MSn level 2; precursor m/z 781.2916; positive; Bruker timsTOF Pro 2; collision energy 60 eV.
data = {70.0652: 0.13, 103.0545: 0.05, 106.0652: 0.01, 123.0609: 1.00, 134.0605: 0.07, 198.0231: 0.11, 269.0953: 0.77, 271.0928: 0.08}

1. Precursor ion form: [2M+H]+
2. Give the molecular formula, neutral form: C20H23FN2O3S
3. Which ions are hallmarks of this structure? 70.0652 = pyrrolinium (proline/pyrrolidine immonium)
4. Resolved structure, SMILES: Cc1ccc(S(=O)(=O)N2CCCC2)cc1C(=O)NC(C)c1ccc(F)cc1
